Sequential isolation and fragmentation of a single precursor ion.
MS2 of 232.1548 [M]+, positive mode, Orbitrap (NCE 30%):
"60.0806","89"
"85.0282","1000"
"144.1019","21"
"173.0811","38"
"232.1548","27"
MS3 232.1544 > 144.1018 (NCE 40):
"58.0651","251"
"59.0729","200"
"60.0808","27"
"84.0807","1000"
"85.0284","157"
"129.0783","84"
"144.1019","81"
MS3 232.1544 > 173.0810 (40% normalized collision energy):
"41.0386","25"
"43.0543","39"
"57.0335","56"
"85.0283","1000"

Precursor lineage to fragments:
C11H22NO4+ -(C4H8O2)-> C7H14NO2+
C11H22NO4+ -(C3H9N)-> C8H13O4+
Give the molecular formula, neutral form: C11H22NO4+. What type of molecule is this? Fatty Acyls / Fatty acid esters. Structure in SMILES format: CCCC(=O)OC(CC(=O)O)C[N+](C)(C)C. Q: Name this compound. O-Butanoylcarnitine. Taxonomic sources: Homo sapiens, Caenorhabditis elegans.
